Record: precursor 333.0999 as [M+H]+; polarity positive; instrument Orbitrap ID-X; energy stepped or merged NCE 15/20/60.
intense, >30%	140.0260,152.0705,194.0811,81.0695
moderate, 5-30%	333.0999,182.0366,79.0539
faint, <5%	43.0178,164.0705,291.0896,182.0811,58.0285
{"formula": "C17H17ClN2O3", "name": "N-(3-Chloro-phenyl)-N-(1,3-dioxo-1,3,3a,4,7,7a-hexahydro-isoindol-2-ylmethyl)-acetamide", "smiles": "CC(=O)N(CN1C(=O)C2CC=CCC2C1=O)c1cccc(Cl)c1"}
